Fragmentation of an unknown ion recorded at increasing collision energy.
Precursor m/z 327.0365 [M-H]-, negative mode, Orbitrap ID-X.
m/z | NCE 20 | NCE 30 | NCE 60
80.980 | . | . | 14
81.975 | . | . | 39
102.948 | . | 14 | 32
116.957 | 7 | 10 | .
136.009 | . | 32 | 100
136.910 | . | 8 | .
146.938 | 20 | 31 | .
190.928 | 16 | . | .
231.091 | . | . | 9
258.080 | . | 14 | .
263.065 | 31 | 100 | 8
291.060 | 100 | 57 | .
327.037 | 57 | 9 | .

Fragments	291.060 C17H11N2OS-, 263.065 C16H11N2S-, 116.957 C4H2ClS-
Formula	C17H13ClN2OS
Smiles	CC(=NNC(=O)c1cccc2ccccc12)c1ccc(Cl)s1
Name	N'-[1-(5-chloro-2-thienyl)ethylidene]-1-naphthohydrazide
